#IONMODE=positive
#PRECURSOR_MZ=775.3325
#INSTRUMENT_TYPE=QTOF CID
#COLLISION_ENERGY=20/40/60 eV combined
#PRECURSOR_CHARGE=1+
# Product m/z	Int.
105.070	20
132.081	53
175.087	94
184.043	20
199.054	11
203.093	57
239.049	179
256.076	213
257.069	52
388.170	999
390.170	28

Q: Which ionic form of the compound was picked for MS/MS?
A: [2M+H]+
Q: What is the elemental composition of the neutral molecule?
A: C20H25N3O3S
Q: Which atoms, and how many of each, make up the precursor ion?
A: C40H51N6O6S2+
Q: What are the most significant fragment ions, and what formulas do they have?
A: 175.087 C10H11N2O+; 132.081 C9H10N+
Q: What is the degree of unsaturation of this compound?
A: 10
Q: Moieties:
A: sulfonamide; urea; benzene ring
Q: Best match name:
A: 3,3-dimethyl-N-[(2-methyl-4-sulfamoylphenyl)methyl]-2-phenylazetidine-1-carboxamide
Q: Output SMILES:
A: Cc1cc(S(N)(=O)=O)ccc1CNC(=O)N1CC(C)(C)C1c1ccccc1
